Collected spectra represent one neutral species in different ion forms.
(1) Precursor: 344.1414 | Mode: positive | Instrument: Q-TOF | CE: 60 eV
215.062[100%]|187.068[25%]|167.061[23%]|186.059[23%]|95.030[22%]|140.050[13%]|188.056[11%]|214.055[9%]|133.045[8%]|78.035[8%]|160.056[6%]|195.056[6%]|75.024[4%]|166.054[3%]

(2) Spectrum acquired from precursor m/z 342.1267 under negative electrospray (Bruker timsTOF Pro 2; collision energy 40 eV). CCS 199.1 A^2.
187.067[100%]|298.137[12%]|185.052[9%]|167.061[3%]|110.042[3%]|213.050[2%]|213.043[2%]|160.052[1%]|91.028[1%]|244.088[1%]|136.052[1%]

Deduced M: 343.1341 from 344.1414 as [M+H]+; 343.1340 from 342.1267 as [M-H]-.
1. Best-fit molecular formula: C18H18FN3O3
2. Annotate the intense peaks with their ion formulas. from the [M-H]- precursor, 298.137 C17H17FN3O-; 187.067 C11H8FN2-; 185.052 C11H6FN2-; 167.061 C11H7N2-
3. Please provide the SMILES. O=C(O)C1CCN(C(=O)c2cccnc2Nc2cccc(F)c2)CC1
